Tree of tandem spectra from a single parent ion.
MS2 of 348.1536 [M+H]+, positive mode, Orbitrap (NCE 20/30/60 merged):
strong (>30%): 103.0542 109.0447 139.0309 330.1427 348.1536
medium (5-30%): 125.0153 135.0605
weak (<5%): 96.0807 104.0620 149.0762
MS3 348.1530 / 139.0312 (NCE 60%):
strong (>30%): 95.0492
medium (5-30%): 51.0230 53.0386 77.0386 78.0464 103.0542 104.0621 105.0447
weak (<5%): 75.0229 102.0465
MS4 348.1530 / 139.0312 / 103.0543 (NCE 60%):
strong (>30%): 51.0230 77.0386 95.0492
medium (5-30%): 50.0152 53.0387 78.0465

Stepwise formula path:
C20H24ClFNO+, minus C12H16FNO gives C8H8Cl+, minus ClH gives C8H7+
{"formula": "C20H23ClFNO", "name": "Eliprodil", "smiles": "OC(CN1CCC(Cc2ccc(F)cc2)CC1)c1ccc(Cl)cc1"}
